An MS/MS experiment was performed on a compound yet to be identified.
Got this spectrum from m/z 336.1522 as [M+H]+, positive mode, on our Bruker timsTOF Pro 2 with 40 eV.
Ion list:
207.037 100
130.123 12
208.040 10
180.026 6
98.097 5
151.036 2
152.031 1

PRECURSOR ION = C17H20F2N3O2+
FRAGMENTS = 207.037 C10H5F2N2O+; 130.123 C7H16NO+; 98.097 C6H12N+
FORMULA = C17H19F2N3O2
SMILES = COCC1(C)CCN(C(=O)c2c[nH]nc2-c2c(F)cccc2F)C1
